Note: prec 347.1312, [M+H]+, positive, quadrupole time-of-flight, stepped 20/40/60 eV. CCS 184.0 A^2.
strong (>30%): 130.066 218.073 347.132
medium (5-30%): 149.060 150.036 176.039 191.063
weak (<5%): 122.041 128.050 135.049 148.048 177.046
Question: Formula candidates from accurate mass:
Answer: C10H16F2N10S (-2.6 ppm), C20H15FN4O (+2.7 ppm), C16H23FO5S (-3.2 ppm); 80 CHNOPSFCl formulas within 10 ppm
Question: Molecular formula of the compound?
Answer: C20H15FN4O
Question: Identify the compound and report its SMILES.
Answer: Cn1cnc(-c2ccc(F)cc2)c1NC(=O)c1nccc2ccccc12
